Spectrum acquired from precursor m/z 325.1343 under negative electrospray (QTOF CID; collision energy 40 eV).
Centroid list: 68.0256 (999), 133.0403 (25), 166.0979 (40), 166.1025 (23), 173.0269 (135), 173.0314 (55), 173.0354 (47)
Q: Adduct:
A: [M-H]-
Q: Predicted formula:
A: C14H22N4O3S
Q: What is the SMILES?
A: C1C(n2cncn2)CCCN1C(=O)CS(=O)(=O)C1CCCC1
